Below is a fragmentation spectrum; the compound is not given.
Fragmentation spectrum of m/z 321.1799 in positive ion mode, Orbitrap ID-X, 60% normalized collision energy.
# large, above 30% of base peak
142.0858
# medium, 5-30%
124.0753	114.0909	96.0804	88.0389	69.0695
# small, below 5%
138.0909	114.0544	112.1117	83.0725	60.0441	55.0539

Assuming [M+H]+, what neutral mass results? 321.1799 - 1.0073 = 320.1726 Da.
12 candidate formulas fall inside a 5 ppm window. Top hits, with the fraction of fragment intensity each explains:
C11H25N6O3P +0.2 ppm, 100%
C12H25ClN6O2 -0.4 ppm, 100%
C10H21FN8O3 +1.7 ppm, 100%
C17H24N2O4 -3.1 ppm, 100%
Rather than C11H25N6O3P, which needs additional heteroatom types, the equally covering C17H24N2O4 is selected (-3.1 ppm, RDBE 7).
Working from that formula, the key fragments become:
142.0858 C7H12NO2+, loss of C10H13NO2
124.0753 C7H10NO+, loss of C10H15NO3
114.0909 C6H12NO+, loss of C11H13NO3
112.1117 C7H14N+, loss of C10H11NO4
96.0804 C6H10N+, loss of C11H15NO4
88.0389 C3H6NO2+, loss of C14H19NO2
69.0695 C5H9+, loss of C12H16N2O4
Substructure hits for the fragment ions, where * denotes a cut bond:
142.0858 *C(C(=O)O)N1CCCCC1
124.0753 *C(=O)C(*)N1CCCCC1
112.1117 *CC(*)N1CCCCC1
96.0804 *C(*)N1CCCCC1
It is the C17H24N2O4 compound drawn as CCOc1ccc(NC(=O)CC(C(=O)O)N2CCCCC2)cc1.
